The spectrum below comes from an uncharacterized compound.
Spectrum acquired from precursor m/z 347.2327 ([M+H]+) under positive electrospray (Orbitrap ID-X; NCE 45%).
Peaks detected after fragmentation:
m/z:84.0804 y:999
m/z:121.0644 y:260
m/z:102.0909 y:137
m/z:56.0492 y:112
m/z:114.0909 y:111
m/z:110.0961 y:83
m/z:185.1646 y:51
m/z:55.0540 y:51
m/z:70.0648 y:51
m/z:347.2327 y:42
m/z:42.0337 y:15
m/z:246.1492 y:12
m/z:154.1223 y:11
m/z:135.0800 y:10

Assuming [M+H]+, subtracting the adduct gives 347.2327 - 1.0073 = 346.2254 Da for the neutral.
Mass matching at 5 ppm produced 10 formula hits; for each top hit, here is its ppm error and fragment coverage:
C20H30N2O3 -0.6 ppm, 99%
C14H31N6O2P +2.3 ppm, 100%
C13H30N8OS -2.6 ppm, 100%
Rather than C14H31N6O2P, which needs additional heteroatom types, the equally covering C20H30N2O3 is selected (-0.6 ppm, RDBE 7).
Major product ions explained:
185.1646 C10H21N2O+, loss of C10H10O2
121.0644 C8H9O+, loss of C12H22N2O2; methoxybenzyl
114.0909 C6H12NO+, loss of C14H19NO2
110.0961 C7H12N+, loss of C13H19NO3
102.0909 C5H12NO+, loss of C15H19NO2
84.0804 C5H10N+, loss of C15H21NO3; tetrahydropyridinium (piperidine type)
56.0492 C3H6N+, loss of C17H25NO3
Thus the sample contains 3-(4-methoxyphenyl)-1-[4-(3-methoxypyrrolidin-1-yl)piperidin-1-yl]propan-1-one (C20H30N2O3), drawn as COc1ccc(CCC(=O)N2CCC(N3CCC(OC)C3)CC2)cc1.
Other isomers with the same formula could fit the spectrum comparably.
